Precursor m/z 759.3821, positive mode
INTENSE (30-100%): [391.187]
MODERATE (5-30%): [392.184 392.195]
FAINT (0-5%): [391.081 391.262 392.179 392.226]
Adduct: [2M+Na]+
Formula: C19H24N6O2
Precursor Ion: C38H48N12NaO4+
Instrument: Bruker timsTOF Pro 2
Collision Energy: 20 eV
Ccs: 269.5
